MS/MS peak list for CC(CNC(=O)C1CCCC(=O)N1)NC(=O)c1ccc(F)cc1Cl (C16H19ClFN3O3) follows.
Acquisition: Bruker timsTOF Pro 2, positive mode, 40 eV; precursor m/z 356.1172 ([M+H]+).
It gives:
big peaks, > 30 %: m/z 156.986 [C7H3ClFO+], 214.043 [C10H10ClFNO+]
mid-size peaks, 5–30 %: m/z 86.060 [C4H8NO+], 98.060 [C5H8NO+], 128.990 [C6H3ClF+]
CCS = 172.7
